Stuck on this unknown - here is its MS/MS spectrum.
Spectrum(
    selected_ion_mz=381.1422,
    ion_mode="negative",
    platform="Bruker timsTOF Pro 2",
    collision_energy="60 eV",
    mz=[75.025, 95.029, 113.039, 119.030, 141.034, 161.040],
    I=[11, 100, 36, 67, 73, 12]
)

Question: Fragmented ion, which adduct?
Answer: [M-H]-
Question: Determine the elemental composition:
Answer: C22H20F2N2O2
Question: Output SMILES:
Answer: O=C(NCC1CCN(c2ccc(F)cc2)C1)c1ccc(-c2ccccc2F)o1
